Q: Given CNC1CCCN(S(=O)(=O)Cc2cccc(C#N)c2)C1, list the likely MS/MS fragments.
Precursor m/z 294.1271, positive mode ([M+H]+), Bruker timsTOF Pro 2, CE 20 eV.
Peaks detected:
BIG PEAKS [> 30 %]: 199.1236, 294.1271 | MID-SIZE PEAKS [5–30 %]: 116.0503, 263.0854 | SMALL PEAKS [≤ 5 %]: 84.0815, 113.1080, 130.0329
